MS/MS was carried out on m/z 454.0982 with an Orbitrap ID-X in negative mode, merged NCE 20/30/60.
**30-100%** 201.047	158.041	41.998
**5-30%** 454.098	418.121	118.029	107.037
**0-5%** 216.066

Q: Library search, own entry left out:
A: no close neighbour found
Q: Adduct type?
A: [M+Cl]-
Q: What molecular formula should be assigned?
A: C20H19F2N3O5
Q: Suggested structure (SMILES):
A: O=C(Nc1ccc(OC(F)F)cc1)NC1CC(=O)N(c2ccc3c(c2)OCCO3)C1
